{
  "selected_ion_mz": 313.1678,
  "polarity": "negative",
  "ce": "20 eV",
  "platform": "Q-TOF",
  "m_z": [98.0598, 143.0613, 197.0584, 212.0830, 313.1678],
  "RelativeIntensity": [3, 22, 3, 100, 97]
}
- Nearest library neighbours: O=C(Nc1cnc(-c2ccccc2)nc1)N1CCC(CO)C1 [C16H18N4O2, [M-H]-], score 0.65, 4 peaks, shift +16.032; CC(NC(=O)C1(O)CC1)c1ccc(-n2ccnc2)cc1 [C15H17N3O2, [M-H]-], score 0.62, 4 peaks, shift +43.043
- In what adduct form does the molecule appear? [M-H]-
- Possible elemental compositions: C17H22N4O2 (+2.5 ppm), C14H26ClF3N2 (+4.5 ppm), C11H24F2N4O4 (-4.7 ppm); 27 CHNOPSFCl formulas within 10 ppm
- Which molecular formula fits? C17H22N4O2
- Determine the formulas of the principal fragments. 212.0830 C12H10N3O-; 143.0613 C9H7N2-
- What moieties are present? alcohol; urea; benzene ring; pyrrolidine; imidazole
- Structure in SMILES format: CC(NC(=O)N1CCCC1CO)c1cccc(-n2ccnc2)c1
